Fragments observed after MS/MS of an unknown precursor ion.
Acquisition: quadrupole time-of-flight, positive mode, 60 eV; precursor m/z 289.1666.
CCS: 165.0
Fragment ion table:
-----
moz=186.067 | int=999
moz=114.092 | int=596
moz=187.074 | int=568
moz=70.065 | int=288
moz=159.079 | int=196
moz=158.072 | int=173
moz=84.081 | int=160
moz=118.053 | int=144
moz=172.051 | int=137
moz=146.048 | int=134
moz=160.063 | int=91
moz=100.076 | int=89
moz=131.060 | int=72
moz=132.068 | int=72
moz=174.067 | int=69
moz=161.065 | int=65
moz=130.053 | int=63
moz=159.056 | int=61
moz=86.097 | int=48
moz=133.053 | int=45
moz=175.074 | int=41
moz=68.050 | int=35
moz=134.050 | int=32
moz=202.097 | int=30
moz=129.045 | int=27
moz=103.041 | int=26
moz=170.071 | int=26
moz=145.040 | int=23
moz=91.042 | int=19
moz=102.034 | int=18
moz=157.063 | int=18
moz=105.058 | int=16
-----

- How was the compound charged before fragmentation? [M+H]+
- Elemental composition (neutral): C15H20N4O2
- What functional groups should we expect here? methoxy; tertiary amine; benzene ring; morpholine; pyrimidine
- Tentative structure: COc1cccc2ncnc(NCCN3CCOCC3)c12
